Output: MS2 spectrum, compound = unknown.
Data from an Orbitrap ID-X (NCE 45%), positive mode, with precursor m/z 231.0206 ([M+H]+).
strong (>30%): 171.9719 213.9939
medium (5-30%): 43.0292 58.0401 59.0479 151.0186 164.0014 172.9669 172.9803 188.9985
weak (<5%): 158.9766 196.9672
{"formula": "C8H8Cl2N4", "groups": "guanidine; benzene ring; aryl chloride", "smiles": "NC(N)=NN=Cc1cccc(Cl)c1Cl"}
